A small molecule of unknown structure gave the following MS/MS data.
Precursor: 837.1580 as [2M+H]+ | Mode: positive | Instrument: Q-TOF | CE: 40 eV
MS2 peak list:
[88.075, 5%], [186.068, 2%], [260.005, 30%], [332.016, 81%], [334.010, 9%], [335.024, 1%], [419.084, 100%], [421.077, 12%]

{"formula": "C18H18N4O4S2", "smiles": "O=C(Nc1cccc(-c2ccn[nH]2)c1)c1sccc1S(=O)(=O)N1CCOCC1"}
